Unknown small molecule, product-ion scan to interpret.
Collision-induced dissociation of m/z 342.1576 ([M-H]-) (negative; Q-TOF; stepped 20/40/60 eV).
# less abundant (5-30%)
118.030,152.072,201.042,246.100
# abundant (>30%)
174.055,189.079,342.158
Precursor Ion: C17H20N5O3-
Fragments: 201.042 C9H5N4O2-; 189.079 C9H9N4O-; 152.072 C8H10NO2-
Formula: C17H21N5O3
Rdbe: 10
Groups: amide, methoxy, benzene ring
Smiles: N(C(=O)CNC(=O)C1CCCC1)c1nnc(-c2ccccc2OC)[nH]1
